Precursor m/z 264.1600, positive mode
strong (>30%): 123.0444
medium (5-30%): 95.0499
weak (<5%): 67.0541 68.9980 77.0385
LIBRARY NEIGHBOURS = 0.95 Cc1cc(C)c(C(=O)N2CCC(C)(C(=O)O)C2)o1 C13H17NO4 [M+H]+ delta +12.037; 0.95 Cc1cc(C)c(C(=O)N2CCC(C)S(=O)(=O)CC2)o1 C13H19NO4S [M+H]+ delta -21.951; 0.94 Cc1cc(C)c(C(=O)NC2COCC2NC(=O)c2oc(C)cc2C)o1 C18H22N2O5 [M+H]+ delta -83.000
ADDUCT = [M+H]+
FORMULA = C15H21NO3
FRAGMENTS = 123.0444 C7H7O2+; 95.0499 C6H7O+
GROUPS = amide, phenol, benzene ring
SMILES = O=C(CC1CCCCC1)NCc1cc(O)cc(O)c1
INSTRUMENT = Bruker timsTOF Pro 2
COLLISION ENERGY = 40 eV
